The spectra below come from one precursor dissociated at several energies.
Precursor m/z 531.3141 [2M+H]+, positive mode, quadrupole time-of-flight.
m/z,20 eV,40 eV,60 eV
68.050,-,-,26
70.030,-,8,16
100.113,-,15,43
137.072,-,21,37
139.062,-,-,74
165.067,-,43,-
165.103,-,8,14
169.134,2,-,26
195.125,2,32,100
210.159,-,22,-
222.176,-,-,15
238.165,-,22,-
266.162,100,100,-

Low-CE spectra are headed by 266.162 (C12H20N5O2+); high-CE spectra are headed by 195.125 (C9H15N4O+).
Fragments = 266.162 C12H20N5O2+, 238.165 C11H20N5O+, 195.125 C9H15N4O+, 169.134 C9H17N2O+, 165.103 C9H13N2O+, 139.062 C5H7N4O+, 137.072 C7H9N2O+, 100.113 C6H14N+
Formula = C12H19N5O2
Smiles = CC(C)CN1CCN(C(=O)c2c[nH]nn2)C(C)C1=O
Name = 3-methyl-1-(2-methylpropyl)-4-(1H-1,2,3-triazole-4-carbonyl)piperazin-2-one
